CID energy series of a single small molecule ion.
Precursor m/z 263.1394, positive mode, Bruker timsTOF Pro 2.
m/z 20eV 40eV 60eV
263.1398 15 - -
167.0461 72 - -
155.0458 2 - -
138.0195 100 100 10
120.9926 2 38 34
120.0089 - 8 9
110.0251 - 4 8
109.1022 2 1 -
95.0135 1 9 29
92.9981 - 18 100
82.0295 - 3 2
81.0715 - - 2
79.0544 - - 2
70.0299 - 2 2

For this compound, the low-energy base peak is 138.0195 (C6H4NO3+) and the high-energy base peak is 92.9981 (C5HO2+).
- What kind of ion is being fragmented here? [M+H-H2O]+
- Assigned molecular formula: C14H20N2O4
- Inferred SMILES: CC1(C)CCCC1(O)CNC(=O)c1cc(C(N)=O)co1
